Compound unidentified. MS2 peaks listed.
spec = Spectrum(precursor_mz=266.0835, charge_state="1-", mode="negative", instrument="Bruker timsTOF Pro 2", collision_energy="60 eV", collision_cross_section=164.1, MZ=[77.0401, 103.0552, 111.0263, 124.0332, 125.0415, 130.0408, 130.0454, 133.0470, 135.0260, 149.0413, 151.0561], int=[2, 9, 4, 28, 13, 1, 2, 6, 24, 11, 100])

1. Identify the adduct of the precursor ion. [M-H]-
2. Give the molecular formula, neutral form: C13H14FNO4
3. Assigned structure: O=C(O)CCNC(=O)C1COc2ccc(F)cc2C1
